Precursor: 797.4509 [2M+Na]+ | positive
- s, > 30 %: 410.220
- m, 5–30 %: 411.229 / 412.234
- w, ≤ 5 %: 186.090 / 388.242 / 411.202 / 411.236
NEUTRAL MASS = 387.2311
FORMULA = C25H29N3O
FRAGMENTS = 410.220 C25H29N3NaO+
SMILES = O=C(CCCc1c[nH]c2ccccc12)N1CCN(CC=Cc2ccccc2)CC1
NAME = 4-(1H-indol-3-yl)-1-[4-(3-phenylprop-2-en-1-yl)piperazin-1-yl]butan-1-one
INSTRUMENT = Bruker timsTOF Pro 2
COLLISION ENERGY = 40 eV
CCS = 277.4
